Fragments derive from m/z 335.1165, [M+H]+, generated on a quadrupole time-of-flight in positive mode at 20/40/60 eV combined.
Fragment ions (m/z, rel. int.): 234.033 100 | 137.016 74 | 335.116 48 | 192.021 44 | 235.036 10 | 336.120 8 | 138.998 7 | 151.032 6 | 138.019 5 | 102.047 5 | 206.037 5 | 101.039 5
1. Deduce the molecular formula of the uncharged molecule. C17H19ClN2O3
2. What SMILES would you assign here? O=C(CCc1ncc(-c2ccccc2Cl)o1)NCC1CCCO1
